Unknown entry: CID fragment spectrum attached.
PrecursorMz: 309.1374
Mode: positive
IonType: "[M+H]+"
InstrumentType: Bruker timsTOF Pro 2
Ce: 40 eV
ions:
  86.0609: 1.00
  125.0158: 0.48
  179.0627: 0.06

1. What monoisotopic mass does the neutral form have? 308.1292
2. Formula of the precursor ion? C16H22ClN2O2+
3. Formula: C16H21ClN2O2
4. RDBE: 7
5. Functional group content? amide, secondary amine, benzene ring, morpholine, aryl chloride
6. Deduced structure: O=C(NCC1(c2ccc(Cl)cc2)CCC1)C1COCCN1
7. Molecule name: N-{[1-(4-chlorophenyl)cyclobutyl]methyl}morpholine-3-carboxamide
